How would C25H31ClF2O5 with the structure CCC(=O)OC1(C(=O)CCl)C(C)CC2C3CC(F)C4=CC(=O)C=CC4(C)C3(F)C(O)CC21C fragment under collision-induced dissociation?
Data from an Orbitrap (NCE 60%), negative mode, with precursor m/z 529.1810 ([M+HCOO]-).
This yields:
* 44.998=100 "CHO2-"
* 73.029=5 "C3H5O2-"
* 147.081=3 "C10H11O-"
* 173.096=3
* 185.060=2 "C12H9O2-"
* 189.091=4 "C12H13O2-"
* 220.089=4
* 279.138=2
